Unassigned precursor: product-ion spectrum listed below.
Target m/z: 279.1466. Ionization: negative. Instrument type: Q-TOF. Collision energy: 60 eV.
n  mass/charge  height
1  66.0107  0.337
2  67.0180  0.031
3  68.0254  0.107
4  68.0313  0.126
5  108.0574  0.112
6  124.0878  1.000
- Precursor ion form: [M-H]-
- Neutral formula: C13H20N4O3
- Write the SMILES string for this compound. CC(C)(C)n1cnc(C(=O)NC2(CC(=O)O)CCC2)n1
